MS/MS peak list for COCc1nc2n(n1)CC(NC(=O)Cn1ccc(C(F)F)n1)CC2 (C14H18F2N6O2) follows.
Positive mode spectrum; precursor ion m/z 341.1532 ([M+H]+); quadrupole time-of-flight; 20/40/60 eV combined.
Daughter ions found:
# intense (30-100%)
134.0716 [C7H8N3+],309.1273 [C13H15F2N6O+],341.1537 [C14H19F2N6O2+]
# moderate (5-30%)
289.1218
# faint (0-5%)
321.1476 [C14H18FN6O2+],281.1327 [C12H15F2N6+],291.1174 [C13H13F2N6+],131.0419 [C5H5F2N2+],80.0504,77.0392,269.1151 [C13H13N6O+]
CCS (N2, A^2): 169.2
